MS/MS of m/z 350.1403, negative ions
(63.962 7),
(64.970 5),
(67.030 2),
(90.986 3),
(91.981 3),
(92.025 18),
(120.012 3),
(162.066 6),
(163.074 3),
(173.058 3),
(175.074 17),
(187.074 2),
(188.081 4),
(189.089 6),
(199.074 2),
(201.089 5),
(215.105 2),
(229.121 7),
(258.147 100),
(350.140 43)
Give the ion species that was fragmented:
[M-H]-
Possible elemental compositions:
C14H21N7O2S (-0.5 ppm), C14H27ClN3O3P (-0.8 ppm), C21H21NO4 (+1.5 ppm), C10H24ClF2N5O4 (-2.6 ppm); 25 CHNOPSFCl formulas within 5 ppm
Formula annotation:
C14H21N7O2S
Label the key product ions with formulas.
258.147 C12H16N7-; 175.074 C7H7N6-; 92.025 C4H2N3-
What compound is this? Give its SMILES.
Cn1c(-c2ccn[nH]2)nnc1N1CCC(N2CCCS2(=O)=O)CC1
Instrument:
Orbitrap ID-X, MSn scans merged into one pseudo-MS2
CE:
merged NCE 20/40/45/60
